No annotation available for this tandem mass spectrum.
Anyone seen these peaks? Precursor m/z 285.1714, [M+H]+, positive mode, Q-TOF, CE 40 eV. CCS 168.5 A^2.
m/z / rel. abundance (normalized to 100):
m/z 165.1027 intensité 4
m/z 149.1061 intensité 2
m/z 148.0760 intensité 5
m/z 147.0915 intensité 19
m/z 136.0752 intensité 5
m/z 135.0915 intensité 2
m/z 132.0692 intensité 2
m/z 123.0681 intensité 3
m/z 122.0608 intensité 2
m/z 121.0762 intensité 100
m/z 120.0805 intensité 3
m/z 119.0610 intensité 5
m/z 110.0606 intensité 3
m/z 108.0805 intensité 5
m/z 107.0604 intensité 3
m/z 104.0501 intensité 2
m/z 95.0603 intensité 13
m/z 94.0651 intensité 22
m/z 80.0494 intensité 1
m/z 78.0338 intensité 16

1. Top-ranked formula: C16H20N4O
2. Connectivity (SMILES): Cn1ccc(CN2CCN(c3ccccn3)CC2)cc1=O
